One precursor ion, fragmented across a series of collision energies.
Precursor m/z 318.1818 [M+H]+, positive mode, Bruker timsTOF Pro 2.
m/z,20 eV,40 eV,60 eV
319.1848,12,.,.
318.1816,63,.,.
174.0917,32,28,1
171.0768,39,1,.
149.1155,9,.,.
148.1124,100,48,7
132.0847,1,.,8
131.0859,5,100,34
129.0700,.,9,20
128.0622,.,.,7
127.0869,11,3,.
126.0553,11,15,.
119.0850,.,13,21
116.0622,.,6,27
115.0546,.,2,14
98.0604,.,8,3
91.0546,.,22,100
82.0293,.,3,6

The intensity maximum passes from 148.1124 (C10H14N+) at low energy to 91.0546 (C7H7+) at high energy.
{"fragments": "174.0917 C11H12NO+, 171.0768 C7H11N2O3+, 148.1124 C10H14N+, 131.0859 C10H11+, 129.0700 C10H9+, 127.0869 C6H11N2O+, 126.0553 C6H8NO2+, 119.0850 C9H11+", "formula": "C17H23N3O3", "name": "N-[(5-carbamoyloxolan-2-yl)methyl]-2,3,4,5-tetrahydro-1H-3-benzazepine-3-carboxamide", "smiles": "NC(=O)C1CCC(CNC(=O)N2CCc3ccccc3CC2)O1"}
